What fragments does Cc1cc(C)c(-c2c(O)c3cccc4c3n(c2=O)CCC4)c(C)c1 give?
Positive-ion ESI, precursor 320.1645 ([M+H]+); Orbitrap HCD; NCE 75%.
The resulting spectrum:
104.0490 39
132.0440 100 (C8H6NO+)
150.0546 50
160.0755 39 (C10H10NO+)
231.1036 33 (C17H13N+)
246.1279 34 (C18H16N+)
272.1067 46 (C19H14NO+)
275.1305 48 (C19H17NO+)
286.1226 30 (C20H16NO+)
292.1329 33 (C19H18NO2+)
320.1646 44 (C21H22NO2+)
